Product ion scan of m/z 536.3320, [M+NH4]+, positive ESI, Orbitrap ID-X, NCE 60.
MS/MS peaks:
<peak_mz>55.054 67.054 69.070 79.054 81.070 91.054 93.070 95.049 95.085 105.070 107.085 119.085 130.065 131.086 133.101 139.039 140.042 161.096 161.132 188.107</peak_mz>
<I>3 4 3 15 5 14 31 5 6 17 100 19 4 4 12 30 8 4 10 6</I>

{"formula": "C28H42N2O7", "class": "Phenylpropanoids and polyketides > Macrolactams", "smiles": "OC1C(C)C=C(C)C(OC(N)=O)C(OC)CCC=C(C)C(=O)Nc2cc(O)cc(c2)CC(C)CC1OC"}
